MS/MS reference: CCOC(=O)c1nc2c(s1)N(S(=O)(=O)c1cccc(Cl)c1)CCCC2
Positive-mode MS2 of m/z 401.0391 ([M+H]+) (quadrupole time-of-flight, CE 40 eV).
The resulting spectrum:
94.0666;3  109.9945;6  119.0613;3  124.0095;6  125.0302;42  130.9727;2  137.0177;3  151.0334;13  152.0042;2  152.0410;66  158.9674;31  180.0361;100  198.0470;4  226.0772;3  354.9986;59
